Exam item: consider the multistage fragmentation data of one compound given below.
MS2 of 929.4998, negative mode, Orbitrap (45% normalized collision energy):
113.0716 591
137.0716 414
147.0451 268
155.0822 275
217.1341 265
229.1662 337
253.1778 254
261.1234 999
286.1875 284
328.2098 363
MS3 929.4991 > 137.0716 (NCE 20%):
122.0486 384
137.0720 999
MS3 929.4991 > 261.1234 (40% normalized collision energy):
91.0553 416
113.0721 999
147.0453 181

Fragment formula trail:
C46H65N12O9- -(C32H48N10O6)-> C14H17N2O3-
What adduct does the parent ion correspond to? [M-H]-
Which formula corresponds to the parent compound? C46H66N12O9
Inferred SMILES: CCC(C)C(NC(=O)C(Cc1ccc(O)cc1)NC(=O)C(NC(=O)C(N)CCCN=C(N)N)C(C)C)C(=O)NC(Cc1cnc[nH]1)C(=O)N1CCCC1C(=O)NC(Cc1ccccc1)C(=O)O
Structure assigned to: Angiotensin iii
